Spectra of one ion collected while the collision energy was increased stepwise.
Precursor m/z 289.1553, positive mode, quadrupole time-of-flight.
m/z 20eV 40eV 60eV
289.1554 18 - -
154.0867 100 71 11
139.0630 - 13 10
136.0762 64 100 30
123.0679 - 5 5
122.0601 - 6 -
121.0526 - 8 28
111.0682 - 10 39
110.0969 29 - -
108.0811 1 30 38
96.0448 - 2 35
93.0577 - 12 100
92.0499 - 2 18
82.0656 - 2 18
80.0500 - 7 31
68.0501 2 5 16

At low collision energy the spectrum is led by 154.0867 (C8H12NO2+); at high energy, 93.0577 (C6H7N+) takes over.
Determine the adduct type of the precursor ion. [M+H]+. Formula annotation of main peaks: 154.0867 C8H12NO2+, 139.0630 C7H9NO2+, 136.0762 C8H10NO+, 121.0526 C7H7NO+, 111.0682 C6H9NO+, 110.0969 C7H12N+, 108.0811 C7H10N+, 96.0448 C5H6NO+. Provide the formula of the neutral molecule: C16H20N2O3. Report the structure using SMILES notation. COc1cc(NC(=O)c2cc[nH]c2C(C)C)cc(OC)c1.
